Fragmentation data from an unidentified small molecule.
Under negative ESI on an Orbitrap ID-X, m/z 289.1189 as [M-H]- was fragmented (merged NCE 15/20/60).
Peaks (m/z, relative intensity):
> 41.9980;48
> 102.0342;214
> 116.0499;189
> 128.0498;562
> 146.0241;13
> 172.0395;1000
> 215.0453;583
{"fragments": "215.0453 C11H7N2O3-, 172.0395 C10H6NO2-, 128.0498 C9H6N-", "formula": "C15H18N2O4", "class": "Organic acids and derivatives > Carboxylic acids and derivatives", "smiles": "CC(C)(C)OC(=O)NC(Cc1ccc(C#N)cc1)C(=O)O"}
